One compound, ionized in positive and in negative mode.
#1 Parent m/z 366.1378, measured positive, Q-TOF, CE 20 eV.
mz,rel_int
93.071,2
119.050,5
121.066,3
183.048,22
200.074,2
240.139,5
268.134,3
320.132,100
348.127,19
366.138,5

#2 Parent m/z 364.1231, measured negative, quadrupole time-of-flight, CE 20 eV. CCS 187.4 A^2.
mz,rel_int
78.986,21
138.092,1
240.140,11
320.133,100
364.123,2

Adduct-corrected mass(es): 365.1305 from 366.1378 as [M+H]+; 365.1304 from 364.1231 as [M-H]-.
{"formula": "C18H23NO5S", "fragments": "from the [M-H]- precursor, 320.133 C17H22NO3S-, 240.140 C16H18NO-, 78.986 CH3O2S-", "smiles": "CS(=O)(=O)Cc1ccccc1CNC(=O)C1(C(=O)O)CC2(CCC2)C1"}
